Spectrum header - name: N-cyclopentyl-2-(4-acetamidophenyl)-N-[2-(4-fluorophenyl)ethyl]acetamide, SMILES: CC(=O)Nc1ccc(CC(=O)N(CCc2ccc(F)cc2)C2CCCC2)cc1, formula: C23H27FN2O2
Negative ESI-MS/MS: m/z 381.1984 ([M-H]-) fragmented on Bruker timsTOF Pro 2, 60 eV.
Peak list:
M/Z: 109.0456; 132.0462; 147.0698; 160.0391; 161.0709; 203.0839; 229.1324
rel_int: 0.056; 0.688; 1.000; 0.051; 0.090; 0.152; 0.044
assignment: C7H6F-; -; -; C9H6NO2-; C9H9N2O-; C11H11N2O2-; C14H17N2O-
Collision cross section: 195.9
